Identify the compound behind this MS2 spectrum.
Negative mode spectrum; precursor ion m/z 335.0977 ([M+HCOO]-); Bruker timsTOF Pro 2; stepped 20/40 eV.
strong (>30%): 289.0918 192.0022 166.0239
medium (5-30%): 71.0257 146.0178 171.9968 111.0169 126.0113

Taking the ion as [M+HCOO]-, the neutral mass is 335.0977 - 44.9982 = 290.0995 Da.
Q: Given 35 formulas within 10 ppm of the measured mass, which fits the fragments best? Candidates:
C11H13F3N4O2 +1.5 ppm, 100%
C14H15FN4S -2.2 ppm, 100%
C9H10N10O2 +2.3 ppm, 100%
C8H15ClN8O2 -4.0 ppm, 100%
Fragment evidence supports C11H13F3N4O2 and C9H10N10O2 equally; accepted formula C11H13F3N4O2 at +1.5 ppm with RDBE 6.
Proposed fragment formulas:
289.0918 C11H12F3N4O2-, loss of formic acid from the adduct (CH2O2)
192.0022 C5HF3N3O2-, loss of C7H13NO2
171.9968 C5F2N3O2-, loss of C7H14FNO2
166.0239 C4H3F3N3O-, loss of C8H11NO3
71.0257 C2H3N2O-, loss of C10H11F3N2O3
Likely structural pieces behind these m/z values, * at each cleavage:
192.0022 *C(=O)NCc1nc(C(F)(F)F)no1
166.0239 *NCc1nc(C(F)(F)F)no1
71.0257 *CNC(=O)N*
Verdict: CC1(NC(=O)NCc2nc(C(F)(F)F)no2)CC=CC1 (formula C11H13F3N4O2).
